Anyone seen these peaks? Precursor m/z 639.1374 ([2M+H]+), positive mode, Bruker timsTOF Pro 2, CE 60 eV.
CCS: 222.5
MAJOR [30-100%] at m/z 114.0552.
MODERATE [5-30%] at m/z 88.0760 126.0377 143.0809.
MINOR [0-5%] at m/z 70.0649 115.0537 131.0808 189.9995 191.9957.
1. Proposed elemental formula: C11H17N3O4S2
2. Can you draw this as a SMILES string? CNS(=O)(=O)c1ccc(CNC(=O)N2CCOCC2)s1
